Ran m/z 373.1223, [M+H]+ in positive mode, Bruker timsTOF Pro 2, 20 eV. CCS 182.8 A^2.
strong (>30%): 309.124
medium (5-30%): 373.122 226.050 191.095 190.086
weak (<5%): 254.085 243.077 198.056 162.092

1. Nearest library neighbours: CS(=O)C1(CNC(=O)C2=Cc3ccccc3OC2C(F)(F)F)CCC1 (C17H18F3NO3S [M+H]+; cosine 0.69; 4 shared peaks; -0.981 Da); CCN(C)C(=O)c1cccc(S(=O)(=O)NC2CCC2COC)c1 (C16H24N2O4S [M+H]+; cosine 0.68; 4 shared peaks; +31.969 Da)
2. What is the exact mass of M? 372.1144
3. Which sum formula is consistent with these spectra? C19H20N2O4S
4. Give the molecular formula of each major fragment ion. 309.124 C18H17N2O3+; 243.077 C13H11N2O3+; 226.050 C13H8NO3+; 191.095 C11H13NO2+; 190.086 C11H12NO2+; 162.092 C10H12NO+
5. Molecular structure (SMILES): CS(=O)C1(CNC(=O)c2ccc(COc3ccccc3C#N)o2)CCC1
